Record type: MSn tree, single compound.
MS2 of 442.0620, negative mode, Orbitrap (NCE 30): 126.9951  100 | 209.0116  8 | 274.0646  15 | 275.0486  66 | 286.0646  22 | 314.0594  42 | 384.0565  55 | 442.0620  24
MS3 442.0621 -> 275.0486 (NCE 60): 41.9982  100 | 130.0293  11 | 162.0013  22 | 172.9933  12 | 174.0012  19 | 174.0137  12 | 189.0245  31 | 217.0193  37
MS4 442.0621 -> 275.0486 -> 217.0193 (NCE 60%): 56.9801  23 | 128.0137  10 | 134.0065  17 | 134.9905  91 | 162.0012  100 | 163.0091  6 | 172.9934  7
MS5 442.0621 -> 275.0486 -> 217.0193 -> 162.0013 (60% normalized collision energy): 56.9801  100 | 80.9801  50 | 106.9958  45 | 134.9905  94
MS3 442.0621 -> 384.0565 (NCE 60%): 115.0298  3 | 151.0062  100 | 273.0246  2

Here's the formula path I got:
C21H17ClN3O4S- -(C2H2O2)-> C19H15ClN3O2S-
{"adduct": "[M-H]-", "formula": "C21H18ClN3O4S", "class": "Organoheterocyclic compounds > Benzoxazines > Benzoxazinones", "smiles": "Cc1sc(NC(=O)COc2ccc(Cl)cc2)nc1-c1ccc2c(c1)NC(=O)C(C)O2"}
